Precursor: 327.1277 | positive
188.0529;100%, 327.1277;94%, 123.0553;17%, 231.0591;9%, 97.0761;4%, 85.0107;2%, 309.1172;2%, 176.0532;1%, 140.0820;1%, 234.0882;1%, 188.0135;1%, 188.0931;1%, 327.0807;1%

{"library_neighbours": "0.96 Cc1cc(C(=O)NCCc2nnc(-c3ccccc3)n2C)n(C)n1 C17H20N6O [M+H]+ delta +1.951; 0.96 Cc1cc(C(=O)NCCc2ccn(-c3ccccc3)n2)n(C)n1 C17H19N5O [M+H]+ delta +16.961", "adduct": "[M+H]+", "candidate_formulas": "C17H18N4OS (+0.9 ppm), C15H20FN2O3P (+2.7 ppm), C8H18F4N4O5 (-2.8 ppm); 26 CHNOPSFCl formulas within 5 ppm", "formula": "C17H18N4OS", "fragments": "231.0591 C12H11N2OS+, 188.0529 C11H10NS+, 123.0553 C6H7N2O+, 97.0761 C5H9N2+", "smiles": "Cc1cc(C(=O)NCCc2csc(-c3ccccc3)n2)n(C)n1", "instrument": "Orbitrap ID-X", "collision_energy": "20% (normalized)"}
